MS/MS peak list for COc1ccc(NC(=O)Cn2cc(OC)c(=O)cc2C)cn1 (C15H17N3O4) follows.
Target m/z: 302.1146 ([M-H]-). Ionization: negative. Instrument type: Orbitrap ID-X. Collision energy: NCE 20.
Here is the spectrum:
108.0323 <12> 123.0558 <24> 138.0554 <10> 178.0502 <100> 229.0847 <6> 244.1084 <33> 302.1148 <13>.
